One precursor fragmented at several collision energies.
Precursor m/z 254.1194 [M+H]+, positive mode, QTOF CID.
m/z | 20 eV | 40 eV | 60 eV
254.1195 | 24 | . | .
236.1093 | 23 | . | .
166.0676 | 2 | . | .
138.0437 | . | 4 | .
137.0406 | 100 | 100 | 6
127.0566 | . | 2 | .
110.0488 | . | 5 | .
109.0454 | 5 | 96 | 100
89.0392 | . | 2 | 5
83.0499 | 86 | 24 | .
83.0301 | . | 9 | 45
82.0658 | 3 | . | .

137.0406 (C8H6FO+) is most intense at low collision energy but is overtaken by 109.0454 (C7H6F+) at high collision energy.
Q: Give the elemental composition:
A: C13H16FNO3
Q: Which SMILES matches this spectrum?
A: Cc1cc(F)cc(C(=O)NCC2(O)CCOC2)c1
